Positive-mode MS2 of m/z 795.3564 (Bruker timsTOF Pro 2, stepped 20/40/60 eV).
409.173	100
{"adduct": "[2M+Na]+", "formula": "C21H26N2O5", "smiles": "COc1ccc(CN(C)C(C)C(=O)Nc2ccc3c(c2)OCCO3)c(OC)c1", "name": "N-(2,3-dihydro-1,4-benzodioxin-6-yl)-2-{[(2,4-dimethoxyphenyl)methyl](methyl)amino}propanamide"}
